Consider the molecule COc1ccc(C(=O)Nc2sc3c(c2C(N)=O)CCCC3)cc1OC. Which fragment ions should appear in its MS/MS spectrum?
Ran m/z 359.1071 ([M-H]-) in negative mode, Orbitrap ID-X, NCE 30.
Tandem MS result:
41.9982 / 3 "CNO-"
125.0426 / 10
151.0455 / 4 "C8H9NS-"
152.0535 / 38 "C8H10NS-"
178.0326 / 100 "C9H8NOS-"
180.0661 / 17 "C9H10NO3-"
194.0511 / 15
316.1004 / 3 "C17H18NO3S-"
326.0713 / 2 "C17H14N2O3S-"
329.0590 / 4 "C16H13N2O4S-"
341.0944 / 9 "C18H17N2O3S-"
344.0820 / 12 "C17H16N2O4S-"
359.1056 / 64 "C18H19N2O4S-"
